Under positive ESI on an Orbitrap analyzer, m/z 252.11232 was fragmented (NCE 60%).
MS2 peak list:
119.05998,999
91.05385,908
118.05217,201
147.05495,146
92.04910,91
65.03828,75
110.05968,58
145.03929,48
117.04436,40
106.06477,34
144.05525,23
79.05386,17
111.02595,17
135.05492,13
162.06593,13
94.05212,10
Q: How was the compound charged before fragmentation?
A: [M+H]+
Q: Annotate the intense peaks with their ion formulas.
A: 147.05495 C8H7N2O+; 145.03929 C8H5N2O+; 119.05998 C7H7N2+; 118.05217 C7H6N2+; 91.05385 C7H7+
Q: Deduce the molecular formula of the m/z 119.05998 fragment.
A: C7H7N2+
Q: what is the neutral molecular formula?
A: C15H13N3O
Q: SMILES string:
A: O=C(NCc1ccccc1)c1c[nH]c2ncccc12
